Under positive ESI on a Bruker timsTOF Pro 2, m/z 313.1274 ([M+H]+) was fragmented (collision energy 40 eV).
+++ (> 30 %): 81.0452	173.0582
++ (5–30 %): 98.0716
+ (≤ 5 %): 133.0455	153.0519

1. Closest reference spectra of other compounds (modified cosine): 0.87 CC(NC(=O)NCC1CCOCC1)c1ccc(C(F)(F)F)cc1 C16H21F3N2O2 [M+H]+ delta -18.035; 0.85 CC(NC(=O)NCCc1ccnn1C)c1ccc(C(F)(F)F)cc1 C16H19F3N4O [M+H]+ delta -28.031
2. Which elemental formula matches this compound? C14H15F3N4O
3. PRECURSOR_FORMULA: C14H16F3N4O+
4. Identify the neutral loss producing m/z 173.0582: C5H8N4O
5. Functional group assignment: urea; benzene ring; pyrazole; trifluoromethyl
6. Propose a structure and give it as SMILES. Cc1cc(C(F)(F)F)ccc1CNC(=O)NCc1cc[nH]n1
